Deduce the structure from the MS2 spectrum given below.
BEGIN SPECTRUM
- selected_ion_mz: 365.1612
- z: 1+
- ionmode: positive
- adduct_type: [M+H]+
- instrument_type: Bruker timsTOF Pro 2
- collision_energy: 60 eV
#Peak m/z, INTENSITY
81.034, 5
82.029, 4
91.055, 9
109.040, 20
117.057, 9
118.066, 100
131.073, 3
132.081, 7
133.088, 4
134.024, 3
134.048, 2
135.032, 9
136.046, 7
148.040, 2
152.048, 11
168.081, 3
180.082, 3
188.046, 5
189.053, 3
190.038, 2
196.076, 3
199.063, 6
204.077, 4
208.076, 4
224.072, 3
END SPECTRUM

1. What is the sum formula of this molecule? C20H20N4O3
2. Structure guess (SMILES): COc1cnc(NC(=O)c2occc2CN2c3ccccc3CC2C)cn1
